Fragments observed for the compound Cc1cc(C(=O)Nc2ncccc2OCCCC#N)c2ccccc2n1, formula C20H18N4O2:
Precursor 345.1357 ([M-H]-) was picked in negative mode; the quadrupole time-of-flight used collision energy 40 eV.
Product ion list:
mz:135.0201 ab:999 / mz:142.0665 ab:85 / mz:158.0612 ab:34 / mz:207.0927 ab:51 / mz:260.0826 ab:43 / mz:278.0940 ab:123
Collision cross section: 185.3
